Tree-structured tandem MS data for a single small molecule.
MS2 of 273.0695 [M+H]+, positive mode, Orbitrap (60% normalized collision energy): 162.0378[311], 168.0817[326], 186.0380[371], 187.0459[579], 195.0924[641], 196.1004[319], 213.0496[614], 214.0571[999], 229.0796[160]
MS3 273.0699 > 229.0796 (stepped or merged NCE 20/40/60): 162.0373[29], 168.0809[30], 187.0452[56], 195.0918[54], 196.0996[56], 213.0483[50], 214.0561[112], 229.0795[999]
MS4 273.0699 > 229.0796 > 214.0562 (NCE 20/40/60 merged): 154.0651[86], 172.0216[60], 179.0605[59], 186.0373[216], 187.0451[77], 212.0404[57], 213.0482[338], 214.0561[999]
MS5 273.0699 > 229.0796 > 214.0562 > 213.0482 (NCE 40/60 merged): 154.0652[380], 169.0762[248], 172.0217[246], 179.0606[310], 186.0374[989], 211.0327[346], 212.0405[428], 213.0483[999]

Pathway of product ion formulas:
C14H13N2O2S+ -(CO2)-> C13H13N2S+ -(CH3)-> C12H10N2S+ -(H)-> C12H9N2S+
formula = C14H12N2O2S
name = 4,6-dimethyl-3-(1H-pyrrol-1-yl)thieno[2,3-b]pyridine-2-carboxylic acid
smiles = Cc1cc(C)c2c(-n3cccc3)c(C(=O)O)sc2n1
